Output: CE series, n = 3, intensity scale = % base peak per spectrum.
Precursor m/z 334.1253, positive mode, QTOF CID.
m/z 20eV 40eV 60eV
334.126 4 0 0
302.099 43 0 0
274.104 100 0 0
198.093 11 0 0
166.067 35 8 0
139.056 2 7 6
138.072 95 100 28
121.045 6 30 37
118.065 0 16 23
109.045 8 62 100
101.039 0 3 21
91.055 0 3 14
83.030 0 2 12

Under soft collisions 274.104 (C16H14F2NO+) leads; under hard collisions 109.045 (C7H6F+) leads.
1. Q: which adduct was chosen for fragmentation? [M+H]+
2. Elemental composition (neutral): C18H17F2NO3
3. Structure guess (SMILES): COC(=O)C(CNC(=O)Cc1cccc(F)c1)c1ccc(F)cc1
